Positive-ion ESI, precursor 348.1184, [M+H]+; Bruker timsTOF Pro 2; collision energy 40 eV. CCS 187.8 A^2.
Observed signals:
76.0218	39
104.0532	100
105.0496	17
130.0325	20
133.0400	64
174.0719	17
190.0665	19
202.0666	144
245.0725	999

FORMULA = C17H18FN3O2S
FRAGMENTS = 245.0725 C13H10FN2O2+; 202.0666 C12H9FNO+; 104.0532 C4H10NS+
SMILES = O=C(NCc1ccc(Oc2ccc(F)cc2)nc1)N1CCSCC1
